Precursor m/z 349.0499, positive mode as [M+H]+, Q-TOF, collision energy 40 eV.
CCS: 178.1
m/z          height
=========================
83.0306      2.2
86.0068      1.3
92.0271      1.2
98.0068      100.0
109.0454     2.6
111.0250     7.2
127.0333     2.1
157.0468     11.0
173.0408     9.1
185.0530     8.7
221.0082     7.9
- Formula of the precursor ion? C13H15F2N2O3S2+
- Predicted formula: C13H14F2N2O3S2
- IHD? 7
- Structure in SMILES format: CN(Cc1nccs1)S(=O)(=O)c1ccc(OCC(F)F)cc1
